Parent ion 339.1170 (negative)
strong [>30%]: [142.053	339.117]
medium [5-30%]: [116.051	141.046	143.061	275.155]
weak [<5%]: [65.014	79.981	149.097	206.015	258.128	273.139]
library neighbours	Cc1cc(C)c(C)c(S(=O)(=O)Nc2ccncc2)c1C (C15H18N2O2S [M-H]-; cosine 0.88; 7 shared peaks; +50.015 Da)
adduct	[M-H]-
formula	C19H20N2O2S
smiles	Cc1cc(C)c(C)c(S(=O)(=O)Nc2cnc3ccccc3c2)c1C
name	2,3,5,6-tetramethyl-N-(quinolin-3-yl)benzene-1-sulfonamide
instrument	Orbitrap ID-X, MSn scans merged into one pseudo-MS2
collision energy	NCE 20/40/45/60 merged
